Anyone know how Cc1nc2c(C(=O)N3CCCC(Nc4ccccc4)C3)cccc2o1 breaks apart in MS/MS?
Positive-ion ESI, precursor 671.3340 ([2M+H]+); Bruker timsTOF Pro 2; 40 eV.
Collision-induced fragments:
mass | Abundance
336.1713 | 1.00
243.1131 | 0.52
160.0396 | 0.21
244.1249 | 0.05
189.0687 | 0.04
189.0644 | 0.02
Ion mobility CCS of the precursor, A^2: 244.4
